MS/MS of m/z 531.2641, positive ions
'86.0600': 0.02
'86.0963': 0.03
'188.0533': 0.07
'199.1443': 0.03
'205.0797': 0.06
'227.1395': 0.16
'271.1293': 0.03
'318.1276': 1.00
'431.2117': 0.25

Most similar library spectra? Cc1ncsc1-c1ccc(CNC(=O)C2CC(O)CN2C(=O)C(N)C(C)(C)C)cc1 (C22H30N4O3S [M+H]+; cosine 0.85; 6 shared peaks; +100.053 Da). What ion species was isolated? [M+H]+. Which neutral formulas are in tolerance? C27H38N4O5S (+1.0 ppm), C20H40F6N4OS2 (+3.9 ppm), C27H38F4N2O2S (-4.1 ppm), C18H37F3N10OS2 (+4.3 ppm); 142 CHNOPSFCl formulas within 5 ppm. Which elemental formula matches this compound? C27H38N4O5S. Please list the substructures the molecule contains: amide, alcohol, carbamate, benzene ring, pyrrolidine, thiazole. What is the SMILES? c1cc(-c2scnc2C)ccc1CNC(=O)C1CC(O)CN1C(=O)C(NC(=O)OC(C)(C)C)C(C)(C)C. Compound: (S,R,S)-AHPC-Boc. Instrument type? Orbitrap ID-X. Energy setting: NCE 20.
